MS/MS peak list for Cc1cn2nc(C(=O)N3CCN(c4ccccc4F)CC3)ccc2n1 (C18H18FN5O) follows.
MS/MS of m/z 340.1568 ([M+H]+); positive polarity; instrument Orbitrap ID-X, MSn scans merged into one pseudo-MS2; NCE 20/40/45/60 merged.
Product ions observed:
strong [30-100%]: 165.082 [C9H10FN2+] 207.093 [C11H12FN2O+] 340.156 [C18H19FN5O+]. medium [5-30%]: 42.034 [C2H4N+] 44.050 [C2H6N+] 70.029 [C3H4NO+] 75.023 [C6H3+] 91.054 122.040 [C7H5FN+] 138.071 [C8H9FN+] 164.087 [C10H11FN+] 178.090 [C10H11FN2+].
